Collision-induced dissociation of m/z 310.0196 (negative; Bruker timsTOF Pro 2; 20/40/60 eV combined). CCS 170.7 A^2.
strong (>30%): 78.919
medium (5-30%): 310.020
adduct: [M-H]-
neutral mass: 311.0269
formula: C12H14BrN3O2
fragments: 78.919 Br-
diagnostic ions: 78.919 = bromide
groups: amide; furan; pyrazole; aryl bromide
smiles: CCCc1cc(C(=O)NCc2ccc(Br)o2)[nH]n1
